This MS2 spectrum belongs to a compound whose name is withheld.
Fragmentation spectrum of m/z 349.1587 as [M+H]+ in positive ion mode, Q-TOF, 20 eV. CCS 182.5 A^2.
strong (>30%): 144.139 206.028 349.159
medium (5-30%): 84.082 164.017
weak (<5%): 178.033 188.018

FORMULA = C18H24N2O3S
GROUPS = amide; lactam; thioether; benzene ring; piperidine
SMILES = CCCOC1CCCN(C(=O)CC2Sc3ccccc3NC2=O)C1
NAME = 2-[2-oxo-2-(3-propoxypiperidin-1-yl)ethyl]-3,4-dihydro-2H-1,4-benzothiazin-3-one
